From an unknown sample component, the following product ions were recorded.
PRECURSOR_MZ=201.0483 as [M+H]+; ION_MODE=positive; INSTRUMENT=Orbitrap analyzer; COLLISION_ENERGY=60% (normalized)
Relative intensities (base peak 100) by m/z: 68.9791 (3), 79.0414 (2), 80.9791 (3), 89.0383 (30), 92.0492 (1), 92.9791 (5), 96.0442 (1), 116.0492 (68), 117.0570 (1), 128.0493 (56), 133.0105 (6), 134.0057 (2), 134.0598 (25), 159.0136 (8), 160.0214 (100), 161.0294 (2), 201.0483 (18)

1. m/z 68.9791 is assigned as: C3HS+
2. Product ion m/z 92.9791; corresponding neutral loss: C6H8N2
3. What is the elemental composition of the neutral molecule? C11H8N2S
4. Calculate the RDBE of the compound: 9
5. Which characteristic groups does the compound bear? pyridine, thiazole, alkyne
6. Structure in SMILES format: Cc1nc(C#Cc2cccnc2)cs1
7. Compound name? MTEP
